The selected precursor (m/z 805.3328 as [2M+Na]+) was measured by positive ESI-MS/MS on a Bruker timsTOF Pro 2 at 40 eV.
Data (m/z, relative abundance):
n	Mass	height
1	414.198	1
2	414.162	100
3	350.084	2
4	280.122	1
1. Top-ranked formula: C20H23F2N3O3
2. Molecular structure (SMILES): O=C(Nc1ccccc1N1CCC(CO)CC1)c1ccnc(OCC(F)F)c1
